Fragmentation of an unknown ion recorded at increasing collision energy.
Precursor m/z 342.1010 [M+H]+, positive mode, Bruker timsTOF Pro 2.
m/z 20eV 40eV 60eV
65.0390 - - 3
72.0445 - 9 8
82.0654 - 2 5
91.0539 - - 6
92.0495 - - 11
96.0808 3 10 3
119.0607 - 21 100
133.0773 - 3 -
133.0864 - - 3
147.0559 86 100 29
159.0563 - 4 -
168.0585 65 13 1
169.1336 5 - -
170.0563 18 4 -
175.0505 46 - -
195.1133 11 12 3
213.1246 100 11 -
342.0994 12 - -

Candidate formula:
C18H16ClN3O2
Molecular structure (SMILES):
O=C(Cn1c(=O)[nH]c2ccccc21)N1CCc2ccc(Cl)cc2C1
Name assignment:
1-[2-(7-chloro-1,2,3,4-tetrahydroisoquinolin-2-yl)-2-oxoethyl]-2,3-dihydro-1H-1,3-benzodiazol-2-one
